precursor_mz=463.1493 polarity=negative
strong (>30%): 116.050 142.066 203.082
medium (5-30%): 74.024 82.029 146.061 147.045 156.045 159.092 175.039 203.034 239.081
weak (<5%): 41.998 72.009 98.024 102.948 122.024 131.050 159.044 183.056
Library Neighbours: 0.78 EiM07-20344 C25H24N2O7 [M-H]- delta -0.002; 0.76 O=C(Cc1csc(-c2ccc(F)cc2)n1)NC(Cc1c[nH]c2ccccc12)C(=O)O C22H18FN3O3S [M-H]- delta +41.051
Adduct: [M-H]-
Candidate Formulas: C19H25FN8OS2 (-2.4 ppm), C25H24N2O7 (-3.8 ppm), C22H27ClFN4O2P (+4.6 ppm); 150 CHNOPSFCl formulas within 5 ppm
Formula: C25H24N2O7
Fragments: 203.082 C11H11N2O2-, 203.034 C11H7O4-, 142.066 C10H8N-, 116.050 C8H6N-, 74.024 C2H4NO2-
Class: Organic acids and derivatives / Carboxylic acids and derivatives
Smiles: COc1cc2oc(=O)c(CC(=O)NC(Cc3c[nH]c4ccccc34)C(=O)O)c(C)c2cc1OC
Instrument: Orbitrap ID-X, MSn scans merged into one pseudo-MS2
Collision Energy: NCE 20/30/40/60 merged
